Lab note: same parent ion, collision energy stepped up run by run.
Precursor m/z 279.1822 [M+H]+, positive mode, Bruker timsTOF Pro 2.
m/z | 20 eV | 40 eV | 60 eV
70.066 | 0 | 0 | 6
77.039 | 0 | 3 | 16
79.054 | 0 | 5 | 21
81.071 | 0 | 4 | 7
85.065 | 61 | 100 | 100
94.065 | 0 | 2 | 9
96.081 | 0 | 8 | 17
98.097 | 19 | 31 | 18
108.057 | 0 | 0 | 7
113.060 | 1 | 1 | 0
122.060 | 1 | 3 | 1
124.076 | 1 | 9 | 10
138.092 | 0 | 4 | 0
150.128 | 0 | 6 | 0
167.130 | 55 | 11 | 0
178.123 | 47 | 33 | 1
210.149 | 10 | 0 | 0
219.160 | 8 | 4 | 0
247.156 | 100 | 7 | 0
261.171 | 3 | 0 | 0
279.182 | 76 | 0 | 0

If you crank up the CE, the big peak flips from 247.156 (C13H19N4O+) to 85.065 (C5H9O+).
Identify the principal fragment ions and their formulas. 247.156 C13H19N4O+, 210.149 C12H20NO2+, 178.123 C11H16NO+, 167.130 C8H15N4+, 98.097 C6H12N+, 96.081 C6H10N+, 85.065 C5H9O+, 79.054 C6H7+. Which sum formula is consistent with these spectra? C14H22N4O2. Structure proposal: COC1(C(=O)N2CCCC(Cn3cncn3)C2)CCC1. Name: 1-(1-methoxycyclobutanecarbonyl)-3-[(1H-1,2,4-triazol-1-yl)methyl]piperidine.
